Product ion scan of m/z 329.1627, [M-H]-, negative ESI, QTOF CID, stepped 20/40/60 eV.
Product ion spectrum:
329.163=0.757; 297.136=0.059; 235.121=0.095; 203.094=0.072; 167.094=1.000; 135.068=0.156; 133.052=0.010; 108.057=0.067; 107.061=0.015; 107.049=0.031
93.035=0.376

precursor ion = C17H21N4O3-
fragments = 167.094 C7H11N4O-; 135.068 C6H7N4-; 93.035 C6H5O-
formula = C17H22N4O3
rdbe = 9
smiles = COC1CN(C(=O)CCCOc2ccccc2)CC1c1c[nH]nn1
